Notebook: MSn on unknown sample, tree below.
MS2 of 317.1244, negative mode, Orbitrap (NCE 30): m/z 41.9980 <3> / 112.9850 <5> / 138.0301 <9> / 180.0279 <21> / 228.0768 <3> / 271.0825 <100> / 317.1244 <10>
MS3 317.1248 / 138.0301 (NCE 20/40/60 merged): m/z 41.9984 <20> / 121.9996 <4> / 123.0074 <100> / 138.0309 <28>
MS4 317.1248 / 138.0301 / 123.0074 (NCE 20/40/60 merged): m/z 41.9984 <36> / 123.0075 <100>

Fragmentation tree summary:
C15H17N4O4-, minus C10H13NO2 gives C5H4N3O2-, minus CH3 gives C4HN3O2-
What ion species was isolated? [M-H]-. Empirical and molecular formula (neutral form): C15H18N4O4. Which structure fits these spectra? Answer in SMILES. CCOC(=O)N(C)c1c(N)n(Cc2ccccc2)c(=O)[nH]c1=O.
